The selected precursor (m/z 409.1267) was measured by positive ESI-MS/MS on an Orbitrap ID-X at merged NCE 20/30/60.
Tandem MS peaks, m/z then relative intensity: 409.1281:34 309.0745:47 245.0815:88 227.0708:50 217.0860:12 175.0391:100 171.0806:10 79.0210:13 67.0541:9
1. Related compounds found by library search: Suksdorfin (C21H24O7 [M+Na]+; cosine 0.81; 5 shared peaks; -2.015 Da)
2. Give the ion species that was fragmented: [M+Na]+
3. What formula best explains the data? C21H22O7
4. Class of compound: Coumarins and derivatives / Pyranocoumarins
5. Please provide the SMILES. CC1(C)Oc2ccc3ccc(=O)oc3c2C(OC(=O)C(C)=CC)C1OC(C)=O
6. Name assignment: Pteryxin
7. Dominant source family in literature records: Apiaceae
